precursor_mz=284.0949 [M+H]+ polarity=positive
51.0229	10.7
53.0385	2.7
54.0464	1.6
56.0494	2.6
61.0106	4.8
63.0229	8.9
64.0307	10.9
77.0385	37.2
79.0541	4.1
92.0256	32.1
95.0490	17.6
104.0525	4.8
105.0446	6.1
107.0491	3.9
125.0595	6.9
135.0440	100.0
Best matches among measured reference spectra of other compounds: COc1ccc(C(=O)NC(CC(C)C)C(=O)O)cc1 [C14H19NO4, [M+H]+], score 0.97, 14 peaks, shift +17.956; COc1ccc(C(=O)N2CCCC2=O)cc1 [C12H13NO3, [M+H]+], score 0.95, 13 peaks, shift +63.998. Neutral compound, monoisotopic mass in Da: 283.0878. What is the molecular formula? C13H17NO4S. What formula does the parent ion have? C13H18NO4S+. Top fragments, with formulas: 135.0440 C8H7O2+; 104.0525 C4H10NS+; 95.0490 C6H7O+; 92.0256 C6H4O+; 77.0385 C6H5+; 64.0307 C5H4+; 63.0229 C5H3+; 61.0106 C2H5S+. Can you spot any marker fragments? 135.0440 = methylenedioxybenzyl or methoxybenzoyl; 77.0385 = phenyl. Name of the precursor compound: 2-[(4-methoxyphenyl)formamido]-4-(methylsulfanyl)butanoic acid. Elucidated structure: C(=O)(O)C(CCSC)NC(=O)c1ccc(OC)cc1. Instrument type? Orbitrap ID-X, MSn scans merged into one pseudo-MS2. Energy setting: NCE 15/20/40/60 merged.
